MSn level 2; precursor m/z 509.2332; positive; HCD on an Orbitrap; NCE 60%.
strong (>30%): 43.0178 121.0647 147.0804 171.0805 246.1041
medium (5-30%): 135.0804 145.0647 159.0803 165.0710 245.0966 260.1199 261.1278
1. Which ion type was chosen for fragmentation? [M+H]+
2. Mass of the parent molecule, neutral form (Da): 508.2273
3. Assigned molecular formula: C27H34F2O7
4. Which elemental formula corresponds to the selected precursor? C27H35F2O7+
5. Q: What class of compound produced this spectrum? Steroids and steroid derivatives / Pregnane steroids
6. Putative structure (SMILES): CCCC(=O)OC1(C(=O)COC(C)=O)CCC2C3CC(F)C4=CC(=O)C=CC4(C)C3(F)C(O)CC21C
7. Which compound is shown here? difluprednate
